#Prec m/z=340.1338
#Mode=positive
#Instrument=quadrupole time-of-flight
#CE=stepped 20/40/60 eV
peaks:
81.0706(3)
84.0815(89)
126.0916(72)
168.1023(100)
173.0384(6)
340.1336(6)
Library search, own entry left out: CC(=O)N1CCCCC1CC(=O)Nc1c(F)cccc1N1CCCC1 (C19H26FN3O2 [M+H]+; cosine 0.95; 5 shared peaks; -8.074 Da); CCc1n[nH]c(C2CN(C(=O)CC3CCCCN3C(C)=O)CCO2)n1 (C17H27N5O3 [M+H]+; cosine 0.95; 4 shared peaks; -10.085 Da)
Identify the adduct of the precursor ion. [M+H]+
Candidate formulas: C11H20F2N5O3P (-1.9 ppm), C15H21N3O4S (+3.7 ppm), C16H22FN3S2 (+7.7 ppm); 57 CHNOPSFCl formulas within 10 ppm
Write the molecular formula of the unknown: C15H21N3O4S
Product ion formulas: 168.1023 C9H14NO2+; 126.0916 C7H12NO+; 84.0815 C5H10N+
Report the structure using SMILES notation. COC(=O)c1sc(NC(=O)CC2CCCCN2C(C)=O)nc1C
